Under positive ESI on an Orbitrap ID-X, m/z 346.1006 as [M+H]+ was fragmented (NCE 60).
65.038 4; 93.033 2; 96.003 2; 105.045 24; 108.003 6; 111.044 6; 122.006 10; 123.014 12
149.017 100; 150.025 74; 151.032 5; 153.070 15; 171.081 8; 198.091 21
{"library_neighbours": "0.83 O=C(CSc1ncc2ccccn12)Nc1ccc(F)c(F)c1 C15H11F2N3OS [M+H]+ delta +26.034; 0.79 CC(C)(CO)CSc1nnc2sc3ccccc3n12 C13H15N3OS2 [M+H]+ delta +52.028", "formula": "C20H15N3OS", "groups": "benzene ring, thiazole", "smiles": "C(=NNc1nc2ccccc2s1)c1cccc(Oc2ccccc2)c1"}
